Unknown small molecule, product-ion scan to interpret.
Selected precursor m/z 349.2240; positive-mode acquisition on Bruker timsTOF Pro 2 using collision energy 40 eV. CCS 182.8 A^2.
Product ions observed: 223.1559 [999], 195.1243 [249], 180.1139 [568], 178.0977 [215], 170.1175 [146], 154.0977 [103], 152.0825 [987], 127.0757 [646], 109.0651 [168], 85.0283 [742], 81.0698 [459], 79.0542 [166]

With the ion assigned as [M+H]+, the free molecule has mass 349.2240 - 1.0073 = 348.2167.
Taking C18H28N4O3 from the 22 candidates at 10 ppm (+1.7 ppm error, RDBE 7).
Key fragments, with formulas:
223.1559 C11H19N4O+, loss of C7H10O2
195.1243 C9H15N4O+, loss of C9H14O2
180.1139 C9H14N3O+, loss of C9H15NO2
152.0825 C7H10N3O+, loss of C11H19NO2
127.0757 C7H11O2+, loss of C11H18N4O
85.0283 C4H5O2+, loss of C14H24N4O
81.0698 C6H9+, loss of C12H20N4O3
Which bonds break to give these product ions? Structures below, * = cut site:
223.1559 *N1CCN(c2nc(C)cc(OCC)n2)CC1
195.1243 *Oc1cc(C)nc(N2CCN(*)CC2)n1
152.0825 *N(*)c1nc(C)cc(OCC)n1
127.0757 *C(=O)CCC1CCCO1
Here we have 1-[4-(4-ethoxy-6-methylpyrimidin-2-yl)piperazin-1-yl]-3-(oxolan-2-yl)propan-1-one, C18H28N4O3, whose SMILES is CCOc1cc(C)nc(N2CCN(C(=O)CCC3CCCO3)CC2)n1.
